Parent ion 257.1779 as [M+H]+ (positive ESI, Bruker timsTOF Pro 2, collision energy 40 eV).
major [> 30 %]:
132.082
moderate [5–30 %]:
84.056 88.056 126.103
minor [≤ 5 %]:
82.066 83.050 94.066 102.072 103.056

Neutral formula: C12H21FN4O. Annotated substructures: alcohol; tertiary amine; pyrrolidine. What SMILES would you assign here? CCCn1c(C)nnc1CN1CC(F)CC1CO.
